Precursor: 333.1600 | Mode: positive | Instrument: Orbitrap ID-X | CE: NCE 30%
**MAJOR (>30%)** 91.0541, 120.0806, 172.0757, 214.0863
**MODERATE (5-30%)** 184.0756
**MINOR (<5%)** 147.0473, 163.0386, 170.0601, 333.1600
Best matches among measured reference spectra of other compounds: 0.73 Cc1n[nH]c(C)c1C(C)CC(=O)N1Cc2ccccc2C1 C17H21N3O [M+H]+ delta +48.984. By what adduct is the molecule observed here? [M+H]+. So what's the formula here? C21H20N2O2. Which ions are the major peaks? 214.0863 C13H12NO2+; 184.0756 C12H10NO+; 172.0757 C11H10NO+; 120.0806 C8H10N+; 91.0541 C7H7+. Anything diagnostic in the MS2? 91.0541 = benzyl/tropylium. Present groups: amide; tertiary amine; benzene ring. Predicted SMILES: CC(=O)Nc1cccc2ccc3c(c12)CN(Cc1ccccc1)CO3.
